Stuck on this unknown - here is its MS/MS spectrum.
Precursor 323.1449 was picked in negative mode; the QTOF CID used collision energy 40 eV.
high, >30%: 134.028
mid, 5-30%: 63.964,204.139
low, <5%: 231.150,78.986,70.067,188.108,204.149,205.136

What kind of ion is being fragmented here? [M-H]-. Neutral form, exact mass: 324.1508. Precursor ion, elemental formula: C16H23N2O3S-. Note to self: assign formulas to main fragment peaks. 204.139 C13H18NO-; 134.028 C4H8NO2S-; 63.964 O2S-. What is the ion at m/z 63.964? O2S-. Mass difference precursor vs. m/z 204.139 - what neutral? C3H5NO2S. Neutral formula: C16H24N2O3S. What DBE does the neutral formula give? 6. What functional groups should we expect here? urea, benzene ring. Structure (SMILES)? CC(C)(CNC(=O)N1CCS(=O)(=O)CC1)Cc1ccccc1.
